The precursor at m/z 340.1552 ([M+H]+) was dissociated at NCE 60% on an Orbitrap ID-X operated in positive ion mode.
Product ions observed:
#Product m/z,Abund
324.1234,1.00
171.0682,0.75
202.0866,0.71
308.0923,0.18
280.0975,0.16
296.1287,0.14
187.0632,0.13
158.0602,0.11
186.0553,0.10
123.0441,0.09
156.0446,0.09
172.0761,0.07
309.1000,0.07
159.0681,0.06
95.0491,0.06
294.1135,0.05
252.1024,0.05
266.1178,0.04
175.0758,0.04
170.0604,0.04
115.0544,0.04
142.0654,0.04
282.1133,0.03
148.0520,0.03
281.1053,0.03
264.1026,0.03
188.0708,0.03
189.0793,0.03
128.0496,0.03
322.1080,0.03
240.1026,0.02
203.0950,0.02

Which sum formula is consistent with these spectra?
C20H21NO4
Groups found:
methoxy, benzene ring, pyridine
Predicted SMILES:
COc1ccc(Cc2nccc3cc(OC)c(OC)cc23)cc1OC
Substance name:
papaverine
Isolated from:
Papaver somniferum, Papaver triniifolium, Papaver armeniacum and 2 more
